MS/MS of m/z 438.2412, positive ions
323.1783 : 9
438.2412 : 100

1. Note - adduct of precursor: [M+H]+
2. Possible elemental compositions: C15H29F6N7O (+0.3 ppm), C25H31F4NO (-0.6 ppm), C21H37ClFNO5 (-1.2 ppm), C22H35N3O4S (-2.1 ppm), C22H32FN3O5 (+3.0 ppm); 48 CHNOPSFCl formulas within 5 ppm
3. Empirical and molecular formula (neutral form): C22H35N3O4S
4. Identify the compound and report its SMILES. COCCN1CCC(N2CCCN(S(=O)(=O)c3c(C)c(C)cc(C)c3C)CC2)C1=O
5. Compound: 1-(2-METHOXYETHYL)-3-[4-(2,3,5,6-TETRAMETHYLBENZENESULFONYL)-1,4-DIAZEPAN-1-YL]PYRROLIDIN-2-ONE
6. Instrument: Orbitrap ID-X
7. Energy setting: NCE 20%
